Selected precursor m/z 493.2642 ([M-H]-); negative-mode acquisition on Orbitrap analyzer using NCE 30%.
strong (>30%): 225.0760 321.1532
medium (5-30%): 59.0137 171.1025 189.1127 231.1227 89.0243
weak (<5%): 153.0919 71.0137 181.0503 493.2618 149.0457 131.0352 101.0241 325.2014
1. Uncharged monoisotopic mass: 494.2727
2. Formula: C23H42O11
